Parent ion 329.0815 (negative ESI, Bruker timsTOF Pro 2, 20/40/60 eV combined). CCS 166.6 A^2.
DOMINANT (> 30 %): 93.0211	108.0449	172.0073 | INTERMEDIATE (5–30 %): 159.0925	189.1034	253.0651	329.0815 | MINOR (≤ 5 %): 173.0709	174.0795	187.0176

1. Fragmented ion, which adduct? [M-H]-
2. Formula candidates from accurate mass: C11H12F2N6O4 (-0.1 ppm), C13H18N2O6S (+0.7 ppm), C9H17F3N6S2 (-6.2 ppm), C13H15FN2O7 (+7.4 ppm), C14H14ClF3N4 (+8.7 ppm); 83 CHNOPSFCl formulas within 10 ppm
3. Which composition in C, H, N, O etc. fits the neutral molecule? C13H18N2O6S
4. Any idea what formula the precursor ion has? C13H17N2O6S-
5. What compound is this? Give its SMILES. COCC1(C(=O)O)CCCN1S(=O)(=O)c1cncc(OC)c1
